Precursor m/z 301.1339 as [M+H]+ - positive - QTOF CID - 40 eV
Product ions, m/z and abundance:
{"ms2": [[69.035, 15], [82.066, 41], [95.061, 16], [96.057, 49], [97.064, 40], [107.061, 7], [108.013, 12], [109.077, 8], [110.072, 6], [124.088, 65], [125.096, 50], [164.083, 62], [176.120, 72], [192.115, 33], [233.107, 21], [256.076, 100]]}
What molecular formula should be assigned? C12H20N4O3S. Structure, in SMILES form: CN(C)S(=O)(=O)N1CCCC(c2noc(C3CC3)n2)C1.
